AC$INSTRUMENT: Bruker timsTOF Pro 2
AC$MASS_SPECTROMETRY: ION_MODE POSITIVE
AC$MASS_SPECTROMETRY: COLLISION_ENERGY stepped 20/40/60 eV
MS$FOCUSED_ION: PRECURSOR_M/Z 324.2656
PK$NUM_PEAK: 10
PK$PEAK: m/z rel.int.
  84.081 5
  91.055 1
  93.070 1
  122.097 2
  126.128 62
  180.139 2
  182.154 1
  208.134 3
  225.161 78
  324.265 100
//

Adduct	[M+H]+
Neutral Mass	323.2573
Diagnostic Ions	84.081 = tetrahydropyridinium (piperidine type)
Formula	C18H33N3O2
Smiles	C1CC(C)CCN1CCN1CCC(C2OCCC2C(N)=O)CC1
